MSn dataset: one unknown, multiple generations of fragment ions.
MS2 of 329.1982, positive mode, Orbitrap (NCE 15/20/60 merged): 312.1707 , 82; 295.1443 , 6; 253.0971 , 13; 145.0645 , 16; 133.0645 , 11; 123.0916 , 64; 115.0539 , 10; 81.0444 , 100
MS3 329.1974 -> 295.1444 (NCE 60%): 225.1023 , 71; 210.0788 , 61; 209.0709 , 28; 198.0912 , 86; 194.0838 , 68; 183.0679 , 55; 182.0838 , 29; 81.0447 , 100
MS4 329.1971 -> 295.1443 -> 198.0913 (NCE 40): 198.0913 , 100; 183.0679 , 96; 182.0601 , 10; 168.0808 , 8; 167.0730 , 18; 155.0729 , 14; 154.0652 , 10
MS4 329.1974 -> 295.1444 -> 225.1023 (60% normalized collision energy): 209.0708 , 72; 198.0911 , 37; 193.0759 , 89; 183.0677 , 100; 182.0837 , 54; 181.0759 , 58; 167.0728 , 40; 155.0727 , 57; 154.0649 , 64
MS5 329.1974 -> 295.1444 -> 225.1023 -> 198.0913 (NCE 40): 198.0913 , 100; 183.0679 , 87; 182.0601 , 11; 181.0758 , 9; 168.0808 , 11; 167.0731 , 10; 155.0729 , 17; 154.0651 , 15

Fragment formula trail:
C18H25N4O2+ -(H6N2)-> C18H19N2O2+
adduct: [M+H]+
formula: C18H24N4O2
smiles: COc1cccc2c1CCC2(N)C(=O)NCc1ccn(C(C)C)n1
